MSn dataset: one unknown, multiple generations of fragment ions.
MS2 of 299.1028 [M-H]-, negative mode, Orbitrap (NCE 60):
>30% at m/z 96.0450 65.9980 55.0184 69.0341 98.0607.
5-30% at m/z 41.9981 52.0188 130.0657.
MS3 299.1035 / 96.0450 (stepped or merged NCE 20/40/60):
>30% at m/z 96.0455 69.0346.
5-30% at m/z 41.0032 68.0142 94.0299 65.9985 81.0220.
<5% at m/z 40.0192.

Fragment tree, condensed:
C16H15N2O4-, minus C11H9NO3 gives C5H6NO-
1. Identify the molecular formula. C16H16N2O4
2. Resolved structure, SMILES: Cc1noc(C)c1C(=O)NC1(C(=O)O)CCc2ccccc21
